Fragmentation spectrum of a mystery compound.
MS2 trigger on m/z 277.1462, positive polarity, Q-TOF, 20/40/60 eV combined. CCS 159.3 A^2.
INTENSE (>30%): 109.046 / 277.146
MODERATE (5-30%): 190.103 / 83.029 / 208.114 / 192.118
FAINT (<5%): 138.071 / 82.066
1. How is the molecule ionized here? [M+H]+
2. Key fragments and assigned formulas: 208.114 C12H15FNO+; 190.103 C12H13FN+; 109.046 C7H6F+
3. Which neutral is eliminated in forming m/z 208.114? C2H3N3
4. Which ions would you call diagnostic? 109.046 = fluorobenzyl
5. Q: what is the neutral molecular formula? C14H17FN4O
6. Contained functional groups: alcohol; tertiary amine; benzene ring; pyrrolidine; aryl fluoride
7. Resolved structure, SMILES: OC1(Cn2ccnn2)CCN(Cc2cccc(F)c2)C1
